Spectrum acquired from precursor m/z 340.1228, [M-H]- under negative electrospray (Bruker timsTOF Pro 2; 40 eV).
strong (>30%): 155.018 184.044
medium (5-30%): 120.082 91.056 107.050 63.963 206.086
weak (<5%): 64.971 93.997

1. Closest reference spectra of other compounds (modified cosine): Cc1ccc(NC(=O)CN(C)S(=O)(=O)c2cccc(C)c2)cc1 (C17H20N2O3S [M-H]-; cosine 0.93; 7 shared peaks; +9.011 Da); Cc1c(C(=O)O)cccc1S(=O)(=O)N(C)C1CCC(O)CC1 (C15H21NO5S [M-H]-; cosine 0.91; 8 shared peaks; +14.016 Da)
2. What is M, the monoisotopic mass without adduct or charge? 341.1297
3. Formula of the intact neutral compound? C16H23NO5S
4. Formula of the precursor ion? C16H22NO5S-
5. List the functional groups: carboxylic acid, methoxy, sulfonamide, benzene ring
6. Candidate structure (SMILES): COC1CCC(N(C)S(=O)(=O)c2cc(C)ccc2C(=O)O)CC1
7. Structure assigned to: 2-[(4-methoxycyclohexyl)(methyl)sulfamoyl]-4-methylbenzoic acid
